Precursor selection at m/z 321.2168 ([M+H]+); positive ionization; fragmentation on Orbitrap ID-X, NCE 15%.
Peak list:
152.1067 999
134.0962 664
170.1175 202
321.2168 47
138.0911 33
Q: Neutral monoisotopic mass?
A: 320.2100
Q: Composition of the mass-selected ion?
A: C18H29N2O3+
Q: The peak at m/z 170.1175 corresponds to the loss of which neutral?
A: C9H13NO
Q: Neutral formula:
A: C18H28N2O3
Q: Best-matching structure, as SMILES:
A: COC(C1CCCN1)C(C)C(=O)NC(C)C(O)c1ccccc1
Q: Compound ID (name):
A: Dap-NE
